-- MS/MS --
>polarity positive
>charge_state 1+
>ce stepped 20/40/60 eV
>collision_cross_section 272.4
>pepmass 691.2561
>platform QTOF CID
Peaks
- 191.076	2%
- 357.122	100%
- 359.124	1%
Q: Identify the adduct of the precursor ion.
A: [2M+Na]+
Q: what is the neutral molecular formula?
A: C17H19FN2O4
